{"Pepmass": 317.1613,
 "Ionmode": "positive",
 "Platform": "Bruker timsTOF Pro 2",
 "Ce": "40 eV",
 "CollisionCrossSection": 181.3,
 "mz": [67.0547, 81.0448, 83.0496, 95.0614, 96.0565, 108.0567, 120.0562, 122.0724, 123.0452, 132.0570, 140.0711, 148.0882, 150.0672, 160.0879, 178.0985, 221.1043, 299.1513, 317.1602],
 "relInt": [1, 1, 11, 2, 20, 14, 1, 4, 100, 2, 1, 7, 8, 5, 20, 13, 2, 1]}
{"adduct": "[M+H]+", "neutral_mass": "316.1535", "formula": "C16H20N4O3", "groups": "amide; furan; pyrimidine", "smiles": "Cc1cc(C)c(C(=O)NC2CCOCC2Nc2ccncn2)o1"}
